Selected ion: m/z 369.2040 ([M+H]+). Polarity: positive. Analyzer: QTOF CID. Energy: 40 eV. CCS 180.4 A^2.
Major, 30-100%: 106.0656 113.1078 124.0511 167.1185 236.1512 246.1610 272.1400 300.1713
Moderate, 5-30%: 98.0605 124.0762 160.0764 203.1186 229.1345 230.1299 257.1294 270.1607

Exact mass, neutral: 368.1961
Molecular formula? C19H24N6O2
Any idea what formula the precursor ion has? C19H25N6O2+
Structure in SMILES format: O=C(CCn1cncn1)N1CCN(C2CCN(c3ccccc3)C2=O)CC1
